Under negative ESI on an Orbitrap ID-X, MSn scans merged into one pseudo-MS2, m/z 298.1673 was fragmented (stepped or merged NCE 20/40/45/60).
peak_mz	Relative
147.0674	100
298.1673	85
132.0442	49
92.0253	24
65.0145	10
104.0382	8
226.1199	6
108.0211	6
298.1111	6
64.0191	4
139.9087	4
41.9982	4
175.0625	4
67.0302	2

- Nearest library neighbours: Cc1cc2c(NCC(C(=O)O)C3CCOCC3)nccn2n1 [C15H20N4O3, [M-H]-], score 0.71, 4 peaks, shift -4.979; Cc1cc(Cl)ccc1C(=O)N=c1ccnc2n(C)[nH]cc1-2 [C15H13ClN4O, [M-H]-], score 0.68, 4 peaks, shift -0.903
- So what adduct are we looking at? [M-H]-
- Give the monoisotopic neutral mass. 299.1746
- Formula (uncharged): C16H21N5O
- Groups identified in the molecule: amide, pyrazole
- Predicted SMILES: c1(C(=O)NC2CC23CCCCC3)cn[nH]c1-c1ccn(C)n1
